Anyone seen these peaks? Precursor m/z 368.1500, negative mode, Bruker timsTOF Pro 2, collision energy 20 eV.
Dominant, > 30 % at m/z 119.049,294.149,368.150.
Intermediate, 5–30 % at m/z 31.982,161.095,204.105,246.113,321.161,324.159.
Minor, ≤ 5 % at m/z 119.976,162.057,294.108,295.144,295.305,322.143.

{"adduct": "[M-H]-", "formula": "C21H23NO5", "groups": "carboxylic acid, amide, methoxy, benzene ring", "smiles": "COc1ccc(CNC(=O)C2(c3ccccc3)CCOCC2)cc1C(=O)O"}
